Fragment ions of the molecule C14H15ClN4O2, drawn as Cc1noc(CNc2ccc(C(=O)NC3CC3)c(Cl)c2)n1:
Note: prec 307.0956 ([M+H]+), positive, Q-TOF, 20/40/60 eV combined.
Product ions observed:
75.0233   7
102.0345   20
111.0001   7
111.9952   5
123.9951   3
138.0111   18
166.0058   100
250.0379   82
